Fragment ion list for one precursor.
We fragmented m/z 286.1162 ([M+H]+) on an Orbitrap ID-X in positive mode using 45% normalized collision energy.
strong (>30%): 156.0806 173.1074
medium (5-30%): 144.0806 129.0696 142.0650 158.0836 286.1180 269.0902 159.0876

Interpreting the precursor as [M+H]+ gives M = 286.1162 - 1.0073, i.e. 285.1089 Da.
Mass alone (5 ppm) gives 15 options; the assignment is C13H14F3N3O, error +0.1 ppm, RDBE 7.
Reading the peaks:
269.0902 C13H12F3N2O+, loss of ammonia (H3N)
173.1074 C11H13N2+, loss of C2H2F3NO
158.0836 C10H10N2+, loss of C3H5F3NO
156.0806 C11H10N+, loss of C2H5F3N2O
144.0806 C10H10N+, loss of C3H5F3N2O
142.0650 C10H8N+, loss of C3H7F3N2O
129.0696 C10H9+, loss of C3H6F3N3O
Our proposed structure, Nc1cc2c(cc1N)C1CC2CN(C(=O)C(F)(F)F)C1, matches the formula C13H14F3N3O.
